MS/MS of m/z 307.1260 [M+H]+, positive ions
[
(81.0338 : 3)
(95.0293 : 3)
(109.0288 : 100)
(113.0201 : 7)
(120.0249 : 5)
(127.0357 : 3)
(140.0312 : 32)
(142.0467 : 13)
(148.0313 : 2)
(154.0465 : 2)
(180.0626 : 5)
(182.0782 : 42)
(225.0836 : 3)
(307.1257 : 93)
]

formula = C16H16F2N2O2
smiles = Cc1ccoc1C(=O)NC1CCN(c2ccc(F)cc2F)C1
instrument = Bruker timsTOF Pro 2
collision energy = 20/40/60 eV combined
ccs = 166.3
